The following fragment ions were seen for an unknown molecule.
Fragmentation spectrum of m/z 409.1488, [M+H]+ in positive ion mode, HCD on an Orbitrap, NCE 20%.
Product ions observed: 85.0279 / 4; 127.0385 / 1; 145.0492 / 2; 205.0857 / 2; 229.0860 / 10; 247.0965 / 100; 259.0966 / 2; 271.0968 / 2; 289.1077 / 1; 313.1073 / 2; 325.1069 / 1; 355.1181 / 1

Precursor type [M+H]+; M(neutral) = 409.1488 - 1.0073 = 408.1415 Da.
Tolerance 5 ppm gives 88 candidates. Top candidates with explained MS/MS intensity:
C20H24O9 -1.2 ppm, 97%
C12H27F2N4O5PS +1.8 ppm, 100%
C15H21N8O4P -2.0 ppm, 98%
C21H25FO5S +2.1 ppm, 98%
Parsimony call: C20H24O9 (-1.2 ppm, RDBE 9) beats C12H27F2N4O5PS, which covers the fragments equally but needs more heteroatom kinds.
Product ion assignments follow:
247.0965 C14H15O4+, loss of an anhydrohexose (C6H10O5)
229.0860 C14H13O3+, loss of a hexose (C6H12O6)
85.0279 C4H5O2+, loss of C16H20O7
Annotation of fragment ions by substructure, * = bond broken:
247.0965 *Oc1cc(OC)cc2cc(C)c(C(C)=O)c(O)c12
229.0860 *c1cc(OC)cc2cc(C)c(C(C)=O)c(O)c12
What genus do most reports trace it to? Rheum
Identification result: Torachrysone 8-O-Glucoside (C20H24O9) with SMILES COc1cc(OC2OC(CO)C(O)C(O)C2O)c2c(O)c(C(C)=O)c(C)cc2c1.
Be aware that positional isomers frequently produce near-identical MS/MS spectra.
